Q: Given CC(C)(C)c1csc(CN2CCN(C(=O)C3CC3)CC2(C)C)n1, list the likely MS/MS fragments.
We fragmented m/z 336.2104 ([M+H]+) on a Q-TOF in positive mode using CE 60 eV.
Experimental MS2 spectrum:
strong (>30%): 166.124 [C10H16NO+]
medium (5-30%): 69.034 [C4H5O+] 93.070 [C7H9+] 98.097 [C6H12N+] 99.027 112.076 [C6H10NO+] 113.042 127.123 [C7H15N2+] 136.076 [C8H10NO+] 142.069 [C7H12NS+] 154.069 [C8H12NS+]
